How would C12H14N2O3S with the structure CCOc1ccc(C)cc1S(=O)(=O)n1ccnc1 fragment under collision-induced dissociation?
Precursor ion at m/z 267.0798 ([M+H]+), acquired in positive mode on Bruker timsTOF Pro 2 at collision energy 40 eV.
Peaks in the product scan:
{"mzs": [155.0165, 151.0215, 135.0443, 127.0216, 123.0443, 115.0547, 111.0269, 109.0650, 109.0109, 107.0492, 106.0418, 105.0699, 99.0266, 97.0105, 91.0544, 79.0544, 78.0466, 77.0388, 65.0388], "intensities": [35, 5, 9, 100, 4, 9, 6, 12, 33, 8, 5, 6, 27, 4, 40, 32, 27, 20, 21], "ann": ["C7H7O2S+", "C8H7OS+", "", "C6H7OS+", "", "C9H7+", "C6H7S+", "C7H9O+", "C6H5S+", "C7H7O+", "C7H6O+", "C8H9+", "", "", "C7H7+", "C6H7+", "C6H6+", "C6H5+", ""]}
